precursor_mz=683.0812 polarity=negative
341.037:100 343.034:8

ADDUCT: [2M-H]-
NEUTRAL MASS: 342.0441
FORMULA: C14H15ClN2O4S
INSTRUMENT: Bruker timsTOF Pro 2
COLLISION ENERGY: 20 eV
CCS: 232.5
